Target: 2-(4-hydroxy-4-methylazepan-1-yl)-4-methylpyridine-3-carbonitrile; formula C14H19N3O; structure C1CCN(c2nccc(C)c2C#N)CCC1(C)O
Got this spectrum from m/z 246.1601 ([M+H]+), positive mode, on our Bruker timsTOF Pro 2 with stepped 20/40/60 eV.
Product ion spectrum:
strong (>30%): 228.150 160.088
medium (5-30%): 146.072 95.086 134.072 117.046 119.061 90.035
CCS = 155.3
